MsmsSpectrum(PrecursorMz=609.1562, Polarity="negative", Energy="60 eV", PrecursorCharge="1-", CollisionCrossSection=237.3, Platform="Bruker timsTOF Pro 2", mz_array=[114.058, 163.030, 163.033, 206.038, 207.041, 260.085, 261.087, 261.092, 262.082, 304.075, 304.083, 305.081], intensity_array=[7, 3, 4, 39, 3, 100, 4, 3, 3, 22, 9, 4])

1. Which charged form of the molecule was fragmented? [2M-H]-
2. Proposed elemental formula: C16H16ClNO3
3. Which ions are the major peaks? 304.075 C16H15ClNO3-; 260.085 C15H15ClNO-; 206.038 C11H9ClNO-; 163.033 C10H8Cl-; 114.058 C5H8NO2-
4. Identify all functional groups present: carboxylic acid; amide; benzene ring; pyrrolidine; aryl chloride
5. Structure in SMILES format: O=C(O)C1CCN(C(=O)C2C3Cc4c(Cl)cccc4C32)C1
